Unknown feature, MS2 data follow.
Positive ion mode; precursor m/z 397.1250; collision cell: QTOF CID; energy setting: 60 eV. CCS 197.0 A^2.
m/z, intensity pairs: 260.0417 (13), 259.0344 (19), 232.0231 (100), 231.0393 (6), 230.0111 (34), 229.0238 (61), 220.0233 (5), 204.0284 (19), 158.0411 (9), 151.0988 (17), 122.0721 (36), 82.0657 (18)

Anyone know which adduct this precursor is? [M+H]+
Give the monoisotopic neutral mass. 396.1169
Ion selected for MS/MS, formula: C19H18FN6OS+
Which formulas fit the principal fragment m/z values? 259.0344 C13H8FN2OS+, 231.0393 C12H8FN2S+, 229.0238 C12H6FN2S+, 82.0657 C5H8N+
Which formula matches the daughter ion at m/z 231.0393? C12H8FN2S+
The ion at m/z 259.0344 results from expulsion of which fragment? C6H10N4
Candidate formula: C19H17FN6OS
Unsaturation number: 14
Identify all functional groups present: tertiary amine; benzene ring; pyrrolidine; thiophene; pyrimidine; aryl fluoride
Annotated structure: O=c1[nH]c(CN2CCCC2c2ncn[nH]2)nc2cc(-c3ccc(F)cc3)sc12
